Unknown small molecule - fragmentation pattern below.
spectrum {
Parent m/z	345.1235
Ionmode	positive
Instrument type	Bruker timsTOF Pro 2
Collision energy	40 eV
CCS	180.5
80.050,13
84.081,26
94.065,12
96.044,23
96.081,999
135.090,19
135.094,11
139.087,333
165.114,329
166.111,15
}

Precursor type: [M+H]+
Which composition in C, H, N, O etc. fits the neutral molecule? C16H17ClN6O
Proposed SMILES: c1cccc(-c2nnc(CN3CCCC3Cn3cncn3)o2)c1Cl
